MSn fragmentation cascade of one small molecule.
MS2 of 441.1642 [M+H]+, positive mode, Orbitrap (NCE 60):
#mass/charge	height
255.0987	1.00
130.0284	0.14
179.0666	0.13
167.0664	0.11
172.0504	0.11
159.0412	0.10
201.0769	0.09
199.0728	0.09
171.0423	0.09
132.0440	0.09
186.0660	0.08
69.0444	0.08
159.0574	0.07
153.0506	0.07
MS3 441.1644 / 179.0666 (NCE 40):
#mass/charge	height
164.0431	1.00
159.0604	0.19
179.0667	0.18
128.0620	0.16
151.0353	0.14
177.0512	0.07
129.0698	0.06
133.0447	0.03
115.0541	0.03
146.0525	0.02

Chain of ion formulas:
C22H20F3N6O+, minus C11H11FN6O gives C11H9F2+
{"formula": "C22H19F3N6O", "smiles": "Cn1c(-c2n[nH]c(=O)c3ccccc23)nnc1N1CCC(c2ccc(C(F)(F)F)cc2)C1"}
